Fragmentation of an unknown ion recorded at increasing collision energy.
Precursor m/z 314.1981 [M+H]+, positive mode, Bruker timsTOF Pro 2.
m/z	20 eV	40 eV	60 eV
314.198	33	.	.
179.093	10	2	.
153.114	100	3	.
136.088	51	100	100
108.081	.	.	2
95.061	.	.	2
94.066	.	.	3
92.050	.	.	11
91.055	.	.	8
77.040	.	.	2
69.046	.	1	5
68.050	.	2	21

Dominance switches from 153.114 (C7H13N4+) to 136.088 (C7H10N3+) across the collision energy range.
- Major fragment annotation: 153.114 C7H13N4+; 136.088 C7H10N3+; 92.050 C6H6N+; 68.050 C4H6N+
- Chemical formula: C17H23N5O
- Please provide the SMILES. CCCc1ccc(NC(=O)NC2CCCn3nc(C)nc32)cc1
